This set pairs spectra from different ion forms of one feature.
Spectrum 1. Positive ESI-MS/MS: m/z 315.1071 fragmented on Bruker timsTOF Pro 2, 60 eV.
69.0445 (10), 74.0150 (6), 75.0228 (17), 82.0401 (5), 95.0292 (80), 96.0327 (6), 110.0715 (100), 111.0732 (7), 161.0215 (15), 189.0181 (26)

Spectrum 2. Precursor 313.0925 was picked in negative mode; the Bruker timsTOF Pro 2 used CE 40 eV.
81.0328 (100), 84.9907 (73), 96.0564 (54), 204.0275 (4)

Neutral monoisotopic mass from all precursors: 314.0998 from 315.1071 as [M+H]+, 314.0998 from 313.0925 as [M-H]-.
State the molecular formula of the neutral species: C13H13F3N4O2
MS2 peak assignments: from the [M-H]- precursor, 204.0275 C8H5F3NO2-; 96.0564 C4H6N3-; 84.9907 CF3O-
Can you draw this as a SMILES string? Cn1cnnc1CCNC(=O)c1ccc(OC(F)(F)F)cc1
